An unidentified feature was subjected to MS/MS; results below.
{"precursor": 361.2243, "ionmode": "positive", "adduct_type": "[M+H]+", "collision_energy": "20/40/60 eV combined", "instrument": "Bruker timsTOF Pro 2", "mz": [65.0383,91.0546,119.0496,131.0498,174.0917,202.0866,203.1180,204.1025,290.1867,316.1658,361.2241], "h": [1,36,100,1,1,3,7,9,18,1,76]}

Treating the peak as [M+H]+ leaves a neutral of 361.2243 - 1.0073 = 360.2170 Da.
29 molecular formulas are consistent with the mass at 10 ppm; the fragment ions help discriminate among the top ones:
C12H28N10OS +0.5 ppm, 95%
C19H28N4O3 +2.5 ppm, 100%
C15H24N10O +9.9 ppm, 100%
Coverage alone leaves C19H28N4O3 and C15H24N10O tied. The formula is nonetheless C19H28N4O3 (+2.5 ppm, RDBE 8).
Main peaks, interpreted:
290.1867 C16H24N3O2+, loss of C3H5NO
204.1025 C12H14NO2+, loss of C7H15N3O
203.1180 C12H15N2O+, loss of C7H14N2O2
119.0496 C8H7O+, loss of C11H22N4O2
91.0546 C7H7+, loss of C12H22N4O3; benzyl/tropylium
Assign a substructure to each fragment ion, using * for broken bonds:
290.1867 *N1CCN(C(=O)c2cccc(CN3CCOCC3)c2)CC1
204.1025 *C(=O)c1cccc(CN2CCOCC2)c1
203.1180 *Cc1cccc(C(=O)N2CCN(*)CC2)c1
119.0496 *Cc1cccc(C(*)=O)c1
Our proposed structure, CCNC(=O)N1CCN(C(=O)c2cccc(CN3CCOCC3)c2)CC1, matches the formula C19H28N4O3.
